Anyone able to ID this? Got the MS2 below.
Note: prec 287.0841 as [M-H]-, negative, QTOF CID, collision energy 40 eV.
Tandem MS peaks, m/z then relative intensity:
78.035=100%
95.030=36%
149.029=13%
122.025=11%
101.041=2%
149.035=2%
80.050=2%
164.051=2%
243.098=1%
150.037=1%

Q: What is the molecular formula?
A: C15H13FN2O3
Q: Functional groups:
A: carboxylic acid, amide, benzene ring, pyridine, aryl fluoride
Q: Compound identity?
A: 4-{[1-(4-fluorophenyl)ethyl]carbamoyl}pyridine-2-carboxylic acid
Q: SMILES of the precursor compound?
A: CC(NC(=O)c1ccnc(C(=O)O)c1)c1ccc(F)cc1
